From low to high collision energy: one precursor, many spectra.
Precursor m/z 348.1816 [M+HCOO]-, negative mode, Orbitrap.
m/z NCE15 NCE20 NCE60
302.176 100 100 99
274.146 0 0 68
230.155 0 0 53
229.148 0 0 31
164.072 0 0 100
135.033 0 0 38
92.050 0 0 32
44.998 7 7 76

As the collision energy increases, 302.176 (C18H24NO3-) gives way to 164.072 (C9H10NO2-) as the dominant ion.
FORMULA	C18H25NO3
SMILES	CCOC(=O)c1ccc(NC(=O)CCC2CCCCC2)cc1
